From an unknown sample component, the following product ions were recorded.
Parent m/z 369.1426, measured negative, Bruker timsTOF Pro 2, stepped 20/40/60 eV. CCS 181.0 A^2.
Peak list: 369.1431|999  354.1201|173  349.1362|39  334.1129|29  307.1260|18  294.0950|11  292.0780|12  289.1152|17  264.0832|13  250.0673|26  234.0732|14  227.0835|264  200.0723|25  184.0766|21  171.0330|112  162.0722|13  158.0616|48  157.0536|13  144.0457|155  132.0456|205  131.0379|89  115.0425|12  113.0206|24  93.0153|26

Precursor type [M-H]-; M(neutral) = 369.1426 + 1.0073 = 370.1499 Da.
89 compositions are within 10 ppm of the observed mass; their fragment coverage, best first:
C21H20F2N2O2 +1.6 ppm, 100%
C18H21F3N2O3 -1.5 ppm, 95%
C15H26Cl2F2N4 -1.0 ppm, 89%
C13H19FN8O4 -3.9 ppm, 86%
We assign C21H20F2N2O2, which fits the MS/MS peaks best (+1.6 ppm; RDBE = 12).
Subformula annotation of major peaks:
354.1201 C20H16F2N2O2-, loss of a methyl radical (CH3)
227.0835 C13H11N2O2-, loss of C8H8F2
171.0330 C10H5NO2-, loss of C11H14F2N
144.0457 C9H6NO-, loss of C12H13F2NO
132.0456 C8H6NO-, loss of C13H13F2NO
Give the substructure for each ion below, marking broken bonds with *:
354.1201 *Oc1cccc2[nH]cc(CC(=O)N(Cc3ccc(F)cc3F)C3CC3)c12
227.0835 *Oc1cccc2[nH]cc(CC(=O)N(*)C3CC3)c12
171.0330 *Oc1cccc2[nH]cc(CC(*)=O)c12
144.0457 *c1c[nH]c2cccc(OC)c12
Hence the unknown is COc1cccc2[nH]cc(CC(=O)N(Cc3ccc(F)cc3F)C3CC3)c12, corresponding to C21H20F2N2O2.
